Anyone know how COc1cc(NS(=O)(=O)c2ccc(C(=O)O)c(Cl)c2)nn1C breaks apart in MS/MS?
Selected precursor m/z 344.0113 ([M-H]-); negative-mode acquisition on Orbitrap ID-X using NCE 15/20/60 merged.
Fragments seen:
strong (>30%): 65.9980 264.0442 [C11H10N3O3S-] 300.0210 [C11H11ClN3O3S-]
medium (5-30%): 114.0344 170.0353 174.9621 [C6H4ClO2S-] 249.0207 344.0110 [C12H11ClN3O5S-]
weak (<5%): 128.0375 132.0449 138.9854 [C6H3O2S-] 142.0292 189.9729 [C6H5ClNO2S-] 270.0104 [C10H9ClN3O2S-] 280.0490
